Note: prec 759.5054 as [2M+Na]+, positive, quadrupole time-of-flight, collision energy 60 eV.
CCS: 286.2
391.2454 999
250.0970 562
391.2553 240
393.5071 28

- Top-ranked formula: C22H32N4O
- how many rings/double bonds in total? 9
- Proposed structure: CN(C(=O)NCCc1nccn1Cc1ccccc1)C1CCC(C)(C)CC1
